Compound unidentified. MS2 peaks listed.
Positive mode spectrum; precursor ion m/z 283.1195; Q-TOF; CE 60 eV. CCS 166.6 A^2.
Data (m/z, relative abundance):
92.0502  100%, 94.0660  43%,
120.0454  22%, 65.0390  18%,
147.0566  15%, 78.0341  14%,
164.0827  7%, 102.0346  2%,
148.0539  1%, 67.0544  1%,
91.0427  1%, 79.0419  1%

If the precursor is [M+H]+, then M = 283.1195 - 1.0073 = 282.1122 Da.
Of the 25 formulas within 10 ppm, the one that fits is C15H14N4O2 (+1.9 ppm, RDBE 11).
Product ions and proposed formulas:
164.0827 C8H10N3O+, loss of C7H5NO
147.0566 C8H7N2O+, loss of C7H8N2O
120.0454 C7H6NO+, loss of C8H9N3O
94.0660 C6H8N+, loss of C9H7N3O2
92.0502 C6H6N+, loss of C9H9N3O2
78.0341 C5H4N+, loss of C10H11N3O2
Explained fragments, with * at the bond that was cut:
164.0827 *Nc1ncnc2oc(C)c(C)c12
147.0566 *c1ncnc2oc(C)c(C)c12
120.0454 *C(=O)c1cccnc1C
94.0660 *c1cccnc1C
Record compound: N-{5,6-dimethylfuro[2,3-d]pyrimidin-4-yl}-2-methylpyridine-3-carboxamide [C15H14N4O2] Cc1ncccc1C(=O)Nc1ncnc2oc(C)c(C)c12
